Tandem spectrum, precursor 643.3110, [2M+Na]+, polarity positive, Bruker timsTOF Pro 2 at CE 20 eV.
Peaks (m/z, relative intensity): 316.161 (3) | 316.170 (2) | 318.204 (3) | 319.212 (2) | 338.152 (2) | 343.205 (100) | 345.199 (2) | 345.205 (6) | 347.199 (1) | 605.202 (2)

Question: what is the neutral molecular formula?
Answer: C15H20F2N4O
